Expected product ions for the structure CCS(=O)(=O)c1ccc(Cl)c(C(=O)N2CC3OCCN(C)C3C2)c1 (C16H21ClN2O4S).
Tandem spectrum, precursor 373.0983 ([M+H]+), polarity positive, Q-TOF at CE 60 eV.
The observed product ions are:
- s [over 30%]: 137.987, 202.957 [C7H4ClO3S+]
- m [5 to 30%]: 109.992, 230.988 [C9H8ClO3S+]
- w [up to 5%]: 99.000, 154.990, 156.951 [C6H2ClOS+], 174.962 [C6H4ClO2S+]
CCS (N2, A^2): 189.1
